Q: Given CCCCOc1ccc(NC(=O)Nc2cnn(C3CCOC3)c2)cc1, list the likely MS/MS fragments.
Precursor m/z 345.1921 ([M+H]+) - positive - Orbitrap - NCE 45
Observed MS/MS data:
major (above 30% of base peak): 71.049 [C4H7O+] 180.077 [C8H10N3O2+] 166.123 [C10H16NO+] 84.056 [C3H6N3+] 110.060 [C6H8NO+] 110.035 [C4H4N3O+]
moderate (5-30%): 154.098 [C7H12N3O+] 275.152
